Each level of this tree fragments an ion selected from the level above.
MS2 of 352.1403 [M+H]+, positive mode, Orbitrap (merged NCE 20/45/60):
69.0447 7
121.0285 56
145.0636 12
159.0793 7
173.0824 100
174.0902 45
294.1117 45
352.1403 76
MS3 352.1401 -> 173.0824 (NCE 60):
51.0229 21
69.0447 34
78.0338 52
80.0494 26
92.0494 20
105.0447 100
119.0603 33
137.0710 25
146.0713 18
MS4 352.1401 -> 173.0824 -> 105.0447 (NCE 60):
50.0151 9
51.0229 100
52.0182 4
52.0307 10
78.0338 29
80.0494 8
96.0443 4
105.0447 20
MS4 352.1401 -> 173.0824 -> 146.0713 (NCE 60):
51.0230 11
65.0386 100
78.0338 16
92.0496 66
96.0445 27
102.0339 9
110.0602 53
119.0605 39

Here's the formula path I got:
C18H18N5O3+ -(C9H9NO3)-> C9H9N4+ -(C3H4N2)-> C6H5N2+
C18H18N5O3+ -(C9H9NO3)-> C9H9N4+ -(CHN)-> C8H8N3+
1. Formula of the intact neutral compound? C18H17N5O3
2. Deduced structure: NC(=O)COc1ccc(C(=O)NCc2ccnc(-n3ccnc3)c2)cc1
